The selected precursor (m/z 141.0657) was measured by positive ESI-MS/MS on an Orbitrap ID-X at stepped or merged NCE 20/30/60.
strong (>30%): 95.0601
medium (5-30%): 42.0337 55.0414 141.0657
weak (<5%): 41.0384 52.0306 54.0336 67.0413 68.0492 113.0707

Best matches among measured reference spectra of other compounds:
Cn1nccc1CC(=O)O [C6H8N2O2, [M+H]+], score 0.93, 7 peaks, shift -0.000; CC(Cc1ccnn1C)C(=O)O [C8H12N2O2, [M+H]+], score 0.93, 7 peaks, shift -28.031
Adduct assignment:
[M+H]+
From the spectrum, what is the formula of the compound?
C6H8N2O2
What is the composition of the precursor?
C6H9N2O2+
Assigned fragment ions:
95.0601 C5H7N2+
What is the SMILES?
Cn1ccc(CC(=O)O)n1
